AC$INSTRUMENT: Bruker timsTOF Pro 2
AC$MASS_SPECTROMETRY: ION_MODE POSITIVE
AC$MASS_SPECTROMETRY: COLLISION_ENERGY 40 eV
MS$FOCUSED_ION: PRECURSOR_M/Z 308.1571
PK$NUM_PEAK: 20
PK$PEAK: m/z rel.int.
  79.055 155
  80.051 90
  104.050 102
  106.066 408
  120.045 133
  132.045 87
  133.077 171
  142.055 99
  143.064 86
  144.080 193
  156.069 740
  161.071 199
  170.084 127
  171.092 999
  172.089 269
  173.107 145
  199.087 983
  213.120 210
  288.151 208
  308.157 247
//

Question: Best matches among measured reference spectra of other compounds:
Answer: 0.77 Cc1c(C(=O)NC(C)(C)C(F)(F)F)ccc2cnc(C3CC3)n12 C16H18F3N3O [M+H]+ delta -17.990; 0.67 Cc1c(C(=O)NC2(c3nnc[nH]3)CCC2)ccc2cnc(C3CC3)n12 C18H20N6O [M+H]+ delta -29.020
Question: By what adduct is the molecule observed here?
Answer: [M+H]+
Question: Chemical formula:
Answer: C16H19F2N3O
Question: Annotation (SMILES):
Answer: Cc1c(C(=O)NCCC(C)(F)F)ccc2cnc(C3CC3)n12
